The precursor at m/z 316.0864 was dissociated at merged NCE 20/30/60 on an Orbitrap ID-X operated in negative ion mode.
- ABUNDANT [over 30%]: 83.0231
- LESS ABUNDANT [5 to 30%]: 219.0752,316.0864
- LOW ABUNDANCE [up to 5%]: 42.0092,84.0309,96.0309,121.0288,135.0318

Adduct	[M-H]-
Neutral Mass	317.0946
Candidate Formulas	C16H16ClN3O2 (+1.8 ppm), C14H15N5O2S (-3.1 ppm), C10H17F2NO8 (+4.6 ppm); 26 CHNOPSFCl formulas within 5 ppm
Formula	C14H15N5O2S
Fragments	219.0752 C9H9N5O2-, 84.0309 CH2N5-, 83.0231 CHN5-
Groups	methoxy; benzene ring; thiophene
Smiles	COc1cc(CNc2nn[nH]n2)ccc1OCc1cccs1
